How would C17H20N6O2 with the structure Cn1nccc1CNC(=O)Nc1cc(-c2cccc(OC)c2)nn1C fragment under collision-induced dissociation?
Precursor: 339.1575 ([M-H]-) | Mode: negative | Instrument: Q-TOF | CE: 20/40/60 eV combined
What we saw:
above 30% of base peak: 202.099 | 5-30%: 186.067 187.075 339.156 | below 5%: 203.096
